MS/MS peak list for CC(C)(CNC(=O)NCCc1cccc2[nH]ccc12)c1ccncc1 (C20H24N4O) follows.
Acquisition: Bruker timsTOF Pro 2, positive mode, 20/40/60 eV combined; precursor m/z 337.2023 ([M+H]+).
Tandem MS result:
106.0654 251 C7H8N+
107.0730 214 C7H9N+
117.0702 72 C9H9+
120.0809 78 C8H10N+
121.0888 130 C8H11N+
122.0968 640 C8H12N+
134.0969 175 C9H12N+
144.0812 604 C10H10N+
151.1235 155 C9H15N2+
177.1026 221 C10H13N2O+
187.0871 140 C11H11N2O+
337.2031 999 C20H25N4O+
